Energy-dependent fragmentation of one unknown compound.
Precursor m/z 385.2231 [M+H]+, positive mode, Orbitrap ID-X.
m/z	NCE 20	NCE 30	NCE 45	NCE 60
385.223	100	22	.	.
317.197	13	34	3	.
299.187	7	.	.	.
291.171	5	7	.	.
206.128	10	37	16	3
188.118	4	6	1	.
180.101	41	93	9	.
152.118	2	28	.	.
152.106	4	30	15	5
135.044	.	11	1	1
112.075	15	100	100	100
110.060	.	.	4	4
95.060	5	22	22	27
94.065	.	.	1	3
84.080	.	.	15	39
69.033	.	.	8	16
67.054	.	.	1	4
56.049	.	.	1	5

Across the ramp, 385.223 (C21H29N4O3+) is the base peak at the low end and 112.075 (C6H10NO+) at the high end.
{"fragments": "317.197 C17H25N4O2+, 206.128 C11H16N3O+, 180.101 C10H14NO2+, 152.106 C9H14NO+, 135.044 C8H7O2+, 112.075 C6H10NO+, 95.060 C5H7N2+, 84.080 C5H10N+", "formula": "C21H28N4O3", "smiles": "C(=O)(C1CCN(C(=O)C2CC2)CC1)N1CCC(C(=O)Nc2ccccn2)CC1"}
